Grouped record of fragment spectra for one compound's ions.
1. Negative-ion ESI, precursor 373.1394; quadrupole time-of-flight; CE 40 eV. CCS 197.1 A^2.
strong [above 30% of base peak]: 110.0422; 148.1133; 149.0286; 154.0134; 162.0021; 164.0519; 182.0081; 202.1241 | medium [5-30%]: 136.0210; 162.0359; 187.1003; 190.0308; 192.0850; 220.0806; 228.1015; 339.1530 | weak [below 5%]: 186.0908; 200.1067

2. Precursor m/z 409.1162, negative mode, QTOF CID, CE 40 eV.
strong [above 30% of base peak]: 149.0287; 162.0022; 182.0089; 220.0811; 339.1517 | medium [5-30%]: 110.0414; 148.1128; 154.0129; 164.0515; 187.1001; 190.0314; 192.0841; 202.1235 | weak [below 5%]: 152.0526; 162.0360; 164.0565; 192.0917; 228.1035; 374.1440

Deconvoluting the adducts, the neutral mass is 374.1467 from 373.1394 as [M-H]-; 374.1468 from 409.1162 as [M+Cl]-.
- Anyone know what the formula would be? C20H23FN2O2S
- Fragment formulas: from the [M-H]- precursor, 182.0081 C8H5FNOS-, 162.0021 C8H4NOS-, 154.0134 C7H5FNS-, 148.1133 C10H14N-, 110.0422 C6H5FN-
- Structure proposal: CC(C)(C)c1ccc(NC(=O)CSCC(=O)Nc2ccc(F)cc2)cc1
